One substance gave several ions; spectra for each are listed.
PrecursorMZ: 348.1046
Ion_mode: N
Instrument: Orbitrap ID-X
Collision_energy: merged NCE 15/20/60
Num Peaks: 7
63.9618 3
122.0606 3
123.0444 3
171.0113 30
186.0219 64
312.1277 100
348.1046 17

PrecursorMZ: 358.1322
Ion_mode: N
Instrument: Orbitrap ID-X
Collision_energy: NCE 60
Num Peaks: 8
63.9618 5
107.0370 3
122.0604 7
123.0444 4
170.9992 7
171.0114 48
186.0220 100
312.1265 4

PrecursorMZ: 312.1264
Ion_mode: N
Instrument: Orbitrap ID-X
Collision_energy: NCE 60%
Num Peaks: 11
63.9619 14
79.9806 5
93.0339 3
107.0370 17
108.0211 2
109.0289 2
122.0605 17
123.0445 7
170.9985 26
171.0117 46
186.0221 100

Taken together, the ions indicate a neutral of 313.1352 from 348.1046 as [M+Cl]-; 313.1340 from 358.1322 as [M+HCOO]-; 313.1337 from 312.1264 as [M-H]-.
So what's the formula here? C15H23NO4S. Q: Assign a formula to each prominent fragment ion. from the [M+HCOO]- precursor, 312.1265 C15H22NO4S-; 186.0220 C7H8NO3S-; 171.0114 C7H7O3S-; 170.9992 C6H5NO3S-; 63.9618 O2S-. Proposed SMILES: COc1cccc(S(=O)(=O)NCC(O)C2CCCCC2)c1.
